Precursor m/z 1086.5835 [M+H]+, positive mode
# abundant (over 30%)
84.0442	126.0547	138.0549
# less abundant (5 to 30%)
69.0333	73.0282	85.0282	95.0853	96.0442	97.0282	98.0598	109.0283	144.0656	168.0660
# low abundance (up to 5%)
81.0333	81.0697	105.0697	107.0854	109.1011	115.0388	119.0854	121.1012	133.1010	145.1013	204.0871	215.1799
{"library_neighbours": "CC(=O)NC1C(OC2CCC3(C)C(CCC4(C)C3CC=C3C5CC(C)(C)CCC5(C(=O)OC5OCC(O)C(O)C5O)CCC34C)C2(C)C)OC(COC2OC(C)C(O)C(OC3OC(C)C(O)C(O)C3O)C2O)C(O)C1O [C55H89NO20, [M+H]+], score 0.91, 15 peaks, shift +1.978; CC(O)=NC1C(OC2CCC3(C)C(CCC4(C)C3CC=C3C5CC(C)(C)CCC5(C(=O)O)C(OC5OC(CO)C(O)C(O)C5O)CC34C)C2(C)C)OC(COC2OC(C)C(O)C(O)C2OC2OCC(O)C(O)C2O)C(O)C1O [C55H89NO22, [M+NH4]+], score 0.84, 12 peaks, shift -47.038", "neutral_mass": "1085.5771", "formula": "C54H87NO21", "fragments": "97.0282 C5H5O2+; 96.0442 C5H6NO+; 84.0442 C4H6NO+; 73.0282 C3H5O2+; 69.0333 C4H5O+", "diagnostic_ions": "204.0871 = HexNAc oxonium", "class": "Lipids and lipid-like molecules > Prenol lipids > Terpene glycosides", "smiles": "C1OC(OC2C(OCC3OC(OC4CCC5(C)C(CCC6(C)C5CC=C5C7CC(C)(C)CCC7(C(=O)OC7OC(CO)C(O)C(O)C7O)CCC56C)C4(C)C)C(NC(C)=O)C(O)C3O)OCC(O)C2O)C(O)C(O)C1O", "instrument": "Orbitrap ID-X", "collision_energy": "60% (normalized)"}
